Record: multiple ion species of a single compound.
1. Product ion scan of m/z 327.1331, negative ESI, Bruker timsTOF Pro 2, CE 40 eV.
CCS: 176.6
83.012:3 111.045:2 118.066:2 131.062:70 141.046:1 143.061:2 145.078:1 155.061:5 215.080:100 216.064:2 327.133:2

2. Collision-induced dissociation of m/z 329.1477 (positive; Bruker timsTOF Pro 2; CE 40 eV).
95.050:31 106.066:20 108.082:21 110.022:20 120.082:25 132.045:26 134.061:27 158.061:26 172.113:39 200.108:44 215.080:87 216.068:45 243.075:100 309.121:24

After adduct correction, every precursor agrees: 328.1404 from 327.1331 as [M-H]-, 328.1404 from 329.1477 as [M+H]+.
State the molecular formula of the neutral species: C16H19F3N2O2. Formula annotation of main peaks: from the [M-H]- precursor, 215.080 C10H10F3N2-, 155.061 C10H7N2-, 131.062 C8H7N2-, 83.012 C2H2F3-. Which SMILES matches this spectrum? O=C(Nc1cccc2c1CN(CC(F)(F)F)C2)C1(O)CCCC1.
